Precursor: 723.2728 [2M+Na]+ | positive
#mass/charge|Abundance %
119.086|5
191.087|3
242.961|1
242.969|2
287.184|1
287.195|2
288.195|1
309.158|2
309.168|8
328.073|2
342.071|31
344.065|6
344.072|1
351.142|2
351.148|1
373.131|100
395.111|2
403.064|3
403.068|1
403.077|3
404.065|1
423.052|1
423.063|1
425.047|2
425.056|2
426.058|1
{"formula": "C16H22N4O3S", "fragments": "119.086 C9H11+", "rdbe": "8", "groups": "methoxy, sulfonamide, benzene ring, pyrrolidine", "smiles": "COC1CN(S(=O)(=O)Cc2c(C)cccc2C)CC1c1c[nH]nn1", "instrument": "Bruker timsTOF Pro 2", "collision_energy": "stepped 20/40/60 eV", "ccs": "258.7"}
